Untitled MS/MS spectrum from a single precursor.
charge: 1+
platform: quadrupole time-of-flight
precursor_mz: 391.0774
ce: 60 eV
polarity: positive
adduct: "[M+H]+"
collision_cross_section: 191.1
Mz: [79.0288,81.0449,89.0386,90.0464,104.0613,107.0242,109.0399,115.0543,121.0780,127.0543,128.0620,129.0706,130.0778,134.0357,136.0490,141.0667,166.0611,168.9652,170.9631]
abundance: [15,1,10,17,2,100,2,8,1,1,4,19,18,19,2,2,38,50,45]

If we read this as [M+H]+, the neutral should be 391.0774 - 1.0073 = 390.0701 Da.
Elemental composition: C17H19BrN4O2, +2.5 ppm, RDBE 10.
Main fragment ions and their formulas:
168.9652 C7H6Br+, loss of C10H14N4O2
166.0611 C7H8N3O2+, loss of C10H12BrN
134.0357 C6H4N3O+, loss of C11H16BrNO
129.0706 C10H9+, loss of C7H11BrN4O2
107.0242 C5H3N2O+, loss of C12H17BrN2O
Substructure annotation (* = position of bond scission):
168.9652 *Cc1ccccc1Br
166.0611 *C(=O)Nc1cc(COC)ncn1
134.0357 *Cc1cc(NC(*)=O)ncn1
107.0242 *OCc1cc(*)ncn1
This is 3-[(2-bromophenyl)methyl]-N-[6-(methoxymethyl)pyrimidin-4-yl]azetidine-1-carboxamide (C17H19BrN4O2): COCc1cc(NC(=O)N2CC(Cc3ccccc3Br)C2)ncn1
